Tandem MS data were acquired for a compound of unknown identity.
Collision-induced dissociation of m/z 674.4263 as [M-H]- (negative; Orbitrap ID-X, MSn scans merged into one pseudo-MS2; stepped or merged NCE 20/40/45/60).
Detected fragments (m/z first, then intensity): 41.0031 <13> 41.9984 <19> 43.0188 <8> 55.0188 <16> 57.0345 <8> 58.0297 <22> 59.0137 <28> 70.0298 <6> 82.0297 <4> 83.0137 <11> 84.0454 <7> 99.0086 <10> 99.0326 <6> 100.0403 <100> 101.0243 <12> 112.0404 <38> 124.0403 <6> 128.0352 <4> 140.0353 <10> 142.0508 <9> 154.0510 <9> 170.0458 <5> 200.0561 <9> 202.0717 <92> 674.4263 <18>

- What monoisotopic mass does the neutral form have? 675.4346
- Report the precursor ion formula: C38H60NO9-
- Identify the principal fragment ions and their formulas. 202.0717 C8H12NO5-; 112.0404 C5H6NO2-; 100.0403 C4H6NO2-; 59.0137 C2H3O2-; 58.0297 C2H4NO-
- The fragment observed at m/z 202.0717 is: C8H12NO5-
- If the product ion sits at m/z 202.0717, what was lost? C30H48O4
- List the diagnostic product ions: 59.0137 = acetate or sugar cross-ring ion, 41.9984 = cyanate
- What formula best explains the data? C38H61NO9
- Note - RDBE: 9
- Class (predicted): Terpene glycosides
- Where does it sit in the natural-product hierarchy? Terpenoids; Triterpenoids
- Which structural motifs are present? carboxylic acid; amide; alcohol; glycoside
- Structure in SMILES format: CC(=O)NC1C(OC2CCC3(C)C(CCC4(C)C3CC=C3C5CC(C)(C)CCC5(C(=O)O)C(O)CC34C)C2(C)C)OC(CO)C(O)C1O
